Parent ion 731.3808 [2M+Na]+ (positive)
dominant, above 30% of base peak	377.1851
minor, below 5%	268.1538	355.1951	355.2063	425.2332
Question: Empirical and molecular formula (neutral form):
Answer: C21H26N2O3
Question: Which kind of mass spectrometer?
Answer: Bruker timsTOF Pro 2
Question: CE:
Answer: stepped 20/40/60 eV
